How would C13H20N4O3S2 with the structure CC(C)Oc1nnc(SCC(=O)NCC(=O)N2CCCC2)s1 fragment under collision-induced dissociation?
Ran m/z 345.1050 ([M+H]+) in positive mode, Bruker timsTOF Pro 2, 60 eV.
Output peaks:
Minor, up to 5%	99.019, 156.985
Moderate, 5 to 30%	71.024, 76.951, 84.081, 112.076, 129.102, 174.963
Major, over 30%	72.081, 87.001, 146.968
